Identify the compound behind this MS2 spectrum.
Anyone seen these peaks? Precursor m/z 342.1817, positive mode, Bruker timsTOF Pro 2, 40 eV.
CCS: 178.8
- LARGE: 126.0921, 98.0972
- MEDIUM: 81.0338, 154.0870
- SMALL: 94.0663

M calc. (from [M+H]+): 342.1817 - 1.0073 = 341.1744 Da
43 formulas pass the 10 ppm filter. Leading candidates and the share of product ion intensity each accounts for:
C12H23N9OS -0.6 ppm, 100%
C19H23N3O3 +1.4 ppm, 100%
C16H24FN3O4 -1.9 ppm, 100%
C9H21F2N9O3 +2.6 ppm, 100%
C17H28NO4P -3.4 ppm, 100%
Tie-break: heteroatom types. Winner C19H23N3O3 (+1.4 ppm, RDBE 10); runner-up C12H23N9OS needs more element kinds.
Peak-by-peak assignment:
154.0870 C8H12NO2+, loss of C11H12N2O
126.0921 C7H12NO+, loss of C12H12N2O2
98.0972 C6H12N+, loss of C13H12N2O3
81.0338 C5H5O+, loss of C14H19N3O2
The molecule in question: N-[(furan-2-yl)methyl]-2-(2-oxoazepan-1-yl)-N-[(pyridin-3-yl)methyl]acetamide (C19H23N3O3), SMILES O=C1CCCCCN1CC(=O)N(Cc1cccnc1)Cc1ccco1.
